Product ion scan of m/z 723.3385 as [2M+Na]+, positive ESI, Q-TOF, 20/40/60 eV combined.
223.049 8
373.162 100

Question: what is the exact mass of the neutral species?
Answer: 350.1743
Question: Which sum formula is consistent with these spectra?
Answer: C20H22N4O2
Question: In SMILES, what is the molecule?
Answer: CC(C)C(NC(=O)CCc1nc2ccccc2c(=O)[nH]1)c1ccccn1
